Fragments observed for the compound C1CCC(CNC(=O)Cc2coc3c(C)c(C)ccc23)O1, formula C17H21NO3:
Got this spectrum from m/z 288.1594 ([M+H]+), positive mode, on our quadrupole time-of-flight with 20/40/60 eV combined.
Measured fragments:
Big peaks: 102.0916	159.0811	288.1598
Mid-size peaks: 85.0649	91.0545	115.0546	116.0624	129.0703	131.0861	161.0949	187.0760	204.1022
Small peaks: 67.0544	84.0811	105.0701	128.0646
